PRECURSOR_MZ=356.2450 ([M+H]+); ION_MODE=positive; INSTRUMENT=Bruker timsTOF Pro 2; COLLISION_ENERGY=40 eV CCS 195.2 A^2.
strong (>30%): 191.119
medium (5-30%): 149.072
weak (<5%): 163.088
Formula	C20H29N5O
Fragments	191.119 C11H15N2O+, 149.072 C8H9N2O+
Smiles	CCCN(CC)c1ccc(C(=O)N2CCCC(c3nccn3C)C2)cn1
